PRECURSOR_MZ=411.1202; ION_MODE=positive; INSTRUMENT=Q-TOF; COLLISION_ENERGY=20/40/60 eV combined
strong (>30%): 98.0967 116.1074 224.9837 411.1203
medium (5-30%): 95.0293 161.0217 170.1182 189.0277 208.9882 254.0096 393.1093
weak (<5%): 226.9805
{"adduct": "[M+H]+", "formula": "C16H21F3N2O5S", "smiles": "CC1CN(C(=O)CCNS(=O)(=O)c2ccc(OC(F)(F)F)cc2)CC(C)O1"}
